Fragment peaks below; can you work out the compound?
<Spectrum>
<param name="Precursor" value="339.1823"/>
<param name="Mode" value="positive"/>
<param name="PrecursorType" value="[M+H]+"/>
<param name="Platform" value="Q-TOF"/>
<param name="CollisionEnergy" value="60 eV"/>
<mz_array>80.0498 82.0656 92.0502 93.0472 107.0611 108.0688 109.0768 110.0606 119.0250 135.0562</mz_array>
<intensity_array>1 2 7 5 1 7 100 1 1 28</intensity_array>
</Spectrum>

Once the [M+H]+ adduct is accounted for, M = 339.1823 - 1.0073 = 338.1750 Da.
Mass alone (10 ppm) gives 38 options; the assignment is C19H22N4O2, error +2.2 ppm, RDBE 11.
Main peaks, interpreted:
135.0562 C7H7N2O+, loss of C12H16N2O
109.0768 C6H9N2+, loss of C13H14N2O2
108.0688 C6H8N2+, loss of C13H15N2O2
93.0472 C5H5N2+, loss of C14H18N2O2
92.0502 C6H6N+, loss of C13H17N3O2
Which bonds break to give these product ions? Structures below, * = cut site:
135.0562 *C(=O)Nc1ccnc(C)c1
109.0768 *Nc1ccnc(C)c1
108.0688 *Nc1ccnc(C)c1
93.0472 *Nc1ccnc(*)c1
On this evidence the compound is 3-(2-methylpyridin-4-yl)-1-({4-[(2-oxopyrrolidin-1-yl)methyl]phenyl}methyl)urea (C19H22N4O2), SMILES Cc1cc(NC(=O)NCc2ccc(CN3CCCC3=O)cc2)ccn1.
